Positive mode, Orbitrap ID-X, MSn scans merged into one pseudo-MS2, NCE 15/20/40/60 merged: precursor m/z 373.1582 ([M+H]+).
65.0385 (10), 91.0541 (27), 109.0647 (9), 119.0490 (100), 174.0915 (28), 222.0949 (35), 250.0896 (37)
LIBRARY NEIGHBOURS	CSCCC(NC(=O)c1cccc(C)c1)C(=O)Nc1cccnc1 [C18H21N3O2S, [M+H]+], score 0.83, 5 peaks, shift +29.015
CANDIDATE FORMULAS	C14H23F3N2O6 (+0.3 ppm), C20H24N2O3S (+0.4 ppm), C17H28ClF3OS (+2.1 ppm), C17H22F6O2 (-4.0 ppm); 48 CHNOPSFCl formulas within 5 ppm
FORMULA	C20H24N2O3S
SMILES	COc1ccc(NC(=O)C(CCSC)NC(=O)c2ccc(C)cc2)cc1
